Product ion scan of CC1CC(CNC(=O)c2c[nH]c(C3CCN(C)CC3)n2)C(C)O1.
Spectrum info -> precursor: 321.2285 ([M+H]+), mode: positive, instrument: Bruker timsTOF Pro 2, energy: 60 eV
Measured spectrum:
strong (>30%): 96.081 190.098 192.114
medium (5-30%): 94.065 108.081 109.089 121.077 133.076 135.092 147.056 161.072
weak (<5%): 107.061 133.040 137.108 147.092 149.072
